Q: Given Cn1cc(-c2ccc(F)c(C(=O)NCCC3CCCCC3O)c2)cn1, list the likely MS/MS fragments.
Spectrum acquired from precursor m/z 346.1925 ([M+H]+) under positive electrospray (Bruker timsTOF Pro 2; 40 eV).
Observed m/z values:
# MZ;I
220.0881;6
203.0618;100
177.0825;9
175.0668;12
148.0560;4
134.0404;3
109.1017;4
67.0548;2
